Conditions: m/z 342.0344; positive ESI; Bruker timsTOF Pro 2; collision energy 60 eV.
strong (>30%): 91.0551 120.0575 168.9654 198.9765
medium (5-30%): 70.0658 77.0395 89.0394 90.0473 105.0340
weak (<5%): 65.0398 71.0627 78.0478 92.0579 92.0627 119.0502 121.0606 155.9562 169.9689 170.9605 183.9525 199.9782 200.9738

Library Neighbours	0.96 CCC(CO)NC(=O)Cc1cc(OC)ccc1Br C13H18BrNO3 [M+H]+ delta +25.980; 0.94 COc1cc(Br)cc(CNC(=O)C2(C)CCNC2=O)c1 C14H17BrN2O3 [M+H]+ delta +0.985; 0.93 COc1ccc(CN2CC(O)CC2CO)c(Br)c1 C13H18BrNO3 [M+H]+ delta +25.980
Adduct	[M+H]+
Formula	C14H16BrNO4
Fragments	198.9765 C8H8BrO+; 168.9654 C7H6Br+; 120.0575 C8H8O+
Diagnostic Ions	91.0551 = benzyl/tropylium, 77.0395 = phenyl
Rdbe	7
Name	2-[2-(2-bromo-5-methoxyphenyl)-N-cyclopropylacetamido]acetic acid
Smiles	COc1ccc(Br)c(CC(=O)N(CC(=O)O)C2CC2)c1
